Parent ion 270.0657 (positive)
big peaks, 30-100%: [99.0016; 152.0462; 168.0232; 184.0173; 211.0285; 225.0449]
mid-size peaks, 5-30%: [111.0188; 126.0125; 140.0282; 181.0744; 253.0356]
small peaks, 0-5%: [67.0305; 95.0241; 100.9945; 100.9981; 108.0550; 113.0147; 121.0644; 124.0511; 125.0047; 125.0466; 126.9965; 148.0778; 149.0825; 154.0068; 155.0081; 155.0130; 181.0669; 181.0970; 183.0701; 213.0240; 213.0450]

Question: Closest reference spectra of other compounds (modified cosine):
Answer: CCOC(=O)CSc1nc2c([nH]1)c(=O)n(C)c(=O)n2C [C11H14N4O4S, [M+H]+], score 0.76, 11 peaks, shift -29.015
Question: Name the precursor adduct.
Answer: [M+H]+
Question: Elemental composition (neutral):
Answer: C9H11N5O3S
Question: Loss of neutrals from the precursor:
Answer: CH3NO (formamide (or NH3 + CO)) to 225.0449
Question: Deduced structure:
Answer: Cn1c(=O)c2[nH]c(SCC(N)=O)nc2n(C)c1=O
Question: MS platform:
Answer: Bruker timsTOF Pro 2
Question: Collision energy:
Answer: 40 eV
Question: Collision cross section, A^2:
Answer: 158.1
